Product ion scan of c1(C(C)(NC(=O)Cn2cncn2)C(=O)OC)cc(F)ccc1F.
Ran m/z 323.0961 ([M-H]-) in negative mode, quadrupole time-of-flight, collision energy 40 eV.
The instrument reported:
strong (>30%): 68.0263 [C2H2N3-] 93.0150 [C6H2F-] 107.0371 113.0212 [C6H3F2-] 135.0258 162.0369
medium (5-30%): 201.0458 243.0691 [C12H8FN4O-]
